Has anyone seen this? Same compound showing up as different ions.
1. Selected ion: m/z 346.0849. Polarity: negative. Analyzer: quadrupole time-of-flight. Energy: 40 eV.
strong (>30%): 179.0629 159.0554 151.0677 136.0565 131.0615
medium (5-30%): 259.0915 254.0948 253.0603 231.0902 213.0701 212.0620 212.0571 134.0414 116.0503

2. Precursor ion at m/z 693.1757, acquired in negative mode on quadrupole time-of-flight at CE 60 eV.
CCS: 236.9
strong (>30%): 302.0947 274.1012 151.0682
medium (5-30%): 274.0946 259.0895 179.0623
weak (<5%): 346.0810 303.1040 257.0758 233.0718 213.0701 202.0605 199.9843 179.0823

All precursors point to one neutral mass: 347.0922 from 346.0849 as [M-H]-, 347.0915 from 693.1757 as [2M-H]-.
{"formula": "C16H14FN3O5", "fragments": "from the [M-H]- precursor, 179.0629 C9H8FN2O-, 159.0554 C9H7N2O-, 151.0677 C8H8FN2-, 136.0565 C8H7FN-, 131.0615 C8H7N2-", "smiles": "O=C(O)c1ccc(CNC(=O)c2cc(N3CCNC3=O)ccc2F)o1"}
